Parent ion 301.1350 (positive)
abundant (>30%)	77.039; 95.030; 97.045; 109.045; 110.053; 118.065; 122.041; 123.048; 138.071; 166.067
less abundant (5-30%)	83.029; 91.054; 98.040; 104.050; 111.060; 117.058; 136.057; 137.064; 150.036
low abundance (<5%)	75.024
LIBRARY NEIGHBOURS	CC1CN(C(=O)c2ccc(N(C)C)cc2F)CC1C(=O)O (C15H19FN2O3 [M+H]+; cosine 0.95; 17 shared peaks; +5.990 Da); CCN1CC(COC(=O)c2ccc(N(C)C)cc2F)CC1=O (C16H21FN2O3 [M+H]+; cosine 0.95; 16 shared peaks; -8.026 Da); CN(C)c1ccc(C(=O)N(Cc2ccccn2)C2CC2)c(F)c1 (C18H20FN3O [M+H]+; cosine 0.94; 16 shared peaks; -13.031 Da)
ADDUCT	[M+H-H2O]+
CANDIDATE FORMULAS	C9H21ClF2N6O2 (+0.1 ppm), C17H19FN2O3 (+1.0 ppm), C20H18N2O2 (+4.6 ppm); 45 CHNOPSFCl formulas within 10 ppm
FORMULA	C17H19FN2O3
GROUPS	amide, alcohol, methoxy, aniline nitrogen, benzene ring, aryl fluoride
SMILES	COc1ccc(NC(=O)c2ccc(N(C)C)cc2F)cc1CO
NAME	4-(dimethylamino)-2-fluoro-N-[3-(hydroxymethyl)-4-methoxyphenyl]benzamide
INSTRUMENT	Bruker timsTOF Pro 2
COLLISION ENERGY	60 eV
CCS	169.6
